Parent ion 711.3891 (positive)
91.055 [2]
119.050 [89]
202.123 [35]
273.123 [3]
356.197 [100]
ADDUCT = [2M+H]+
FORMULA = C20H25N3O3
FRAGMENTS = 356.197 C20H26N3O3+, 202.123 C13H16NO+, 119.050 C8H7O+
GROUPS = amide, benzene ring, piperidine
SMILES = Cc1ccc(C(=O)N2CCCCC2c2nnc(C3CCOCC3)o2)cc1
INSTRUMENT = Bruker timsTOF Pro 2
COLLISION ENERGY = stepped 20/40/60 eV
CCS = 277.9
